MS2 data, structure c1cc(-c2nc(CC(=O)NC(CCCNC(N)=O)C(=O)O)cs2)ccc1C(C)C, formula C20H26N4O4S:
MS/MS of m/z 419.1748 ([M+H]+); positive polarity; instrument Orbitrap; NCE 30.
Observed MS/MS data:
<peaks>
70.0649 0.36 <C4H8N+>
113.0707 0.15 <C5H9N2O+>
114.0548 0.17 <C5H8NO2+>
115.0866 0.11 <C5H11N2O+>
133.0966 0.05 <C5H13N2O2+>
159.0762 0.05 <C6H11N2O3+>
216.0841 0.92 <C13H14NS+>
243.0948 0.55 <C14H15N2S+>
244.0788 1.00 <C14H14NOS+>
261.1052 0.13 <C14H17N2OS+>
262.0892 0.42
358.1584 0.22 <C19H24N3O2S+>
402.1481 0.93 <C20H24N3O4S+>
</peaks>
